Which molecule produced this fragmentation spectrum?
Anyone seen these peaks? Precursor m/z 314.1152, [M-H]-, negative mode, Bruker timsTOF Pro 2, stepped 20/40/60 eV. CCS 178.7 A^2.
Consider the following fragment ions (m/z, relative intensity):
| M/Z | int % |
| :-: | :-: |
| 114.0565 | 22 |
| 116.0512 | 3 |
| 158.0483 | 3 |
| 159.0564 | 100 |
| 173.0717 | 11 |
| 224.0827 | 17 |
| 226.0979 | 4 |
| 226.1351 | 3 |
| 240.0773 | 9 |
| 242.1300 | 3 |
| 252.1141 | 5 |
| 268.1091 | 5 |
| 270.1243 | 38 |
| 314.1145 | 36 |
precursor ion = C16H16N3O4-
fragments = 270.1243 C15H16N3O2-, 268.1091 C15H14N3O2-, 252.1141 C15H14N3O-, 240.0773 C13H10N3O2-, 224.0827 C13H10N3O-, 173.0717 C10H9N2O-, 159.0564 C9H7N2O-, 114.0565 C5H8NO2-
formula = C16H17N3O4
rdbe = 10
smiles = Cc1cccc2c(=O)n(CC(=O)N3CCCC3C(=O)O)cnc12
